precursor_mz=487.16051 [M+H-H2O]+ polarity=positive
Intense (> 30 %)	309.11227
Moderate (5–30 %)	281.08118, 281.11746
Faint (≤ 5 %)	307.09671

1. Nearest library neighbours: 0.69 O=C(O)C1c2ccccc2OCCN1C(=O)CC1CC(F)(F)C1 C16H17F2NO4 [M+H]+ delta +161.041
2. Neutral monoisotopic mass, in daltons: 504.1632
3. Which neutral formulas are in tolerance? C25H28O11 (+1.3 ppm), C19H29F5N4O2S2 (-2.8 ppm), C18H30FN8O2PS2 (-3.3 ppm), C19H36Cl2FN4O2PS (-3.9 ppm); 214 CHNOPSFCl formulas within 5 ppm
4. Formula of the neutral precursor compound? C25H28O11
5. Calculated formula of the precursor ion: C25H27O10+
6. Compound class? 2-arylbenzofuran flavonoids
7. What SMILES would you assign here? COc1cc(C(O)CCOC2OC(CO)C(O)C(O)C2O)cc2cc(-c3ccc4c(c3)OCO4)oc12
8. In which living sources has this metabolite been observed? Styrax obassis
9. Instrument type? Orbitrap ID-X
10. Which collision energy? NCE 20
